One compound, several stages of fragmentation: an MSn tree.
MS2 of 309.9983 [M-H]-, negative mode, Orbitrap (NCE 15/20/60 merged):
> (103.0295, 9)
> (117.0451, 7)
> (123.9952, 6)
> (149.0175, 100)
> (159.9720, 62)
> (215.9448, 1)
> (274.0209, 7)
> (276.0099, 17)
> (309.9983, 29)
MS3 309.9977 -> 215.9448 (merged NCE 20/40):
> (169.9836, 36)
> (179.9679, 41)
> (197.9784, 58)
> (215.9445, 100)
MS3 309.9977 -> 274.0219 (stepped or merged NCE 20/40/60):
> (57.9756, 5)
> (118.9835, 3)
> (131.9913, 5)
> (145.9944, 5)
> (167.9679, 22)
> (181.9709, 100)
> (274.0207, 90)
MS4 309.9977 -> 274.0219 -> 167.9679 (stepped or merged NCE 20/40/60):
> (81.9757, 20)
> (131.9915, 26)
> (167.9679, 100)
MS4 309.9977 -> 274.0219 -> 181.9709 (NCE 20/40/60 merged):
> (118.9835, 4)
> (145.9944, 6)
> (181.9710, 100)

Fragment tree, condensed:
C13H10Cl2N3S- -(C5H6N2)-> C8H4Cl2NS-
C13H10Cl2N3S- -(ClH)-> C13H9ClN3S- -(C6H6N2)-> C7H3ClNS-
C13H10Cl2N3S- -(ClH)-> C13H9ClN3S- -(C6H6N)-> C7H3ClN2S-
formula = C13H11Cl2N3S
smiles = c1cnccc1CNC(=S)Nc1ccc(Cl)cc1Cl
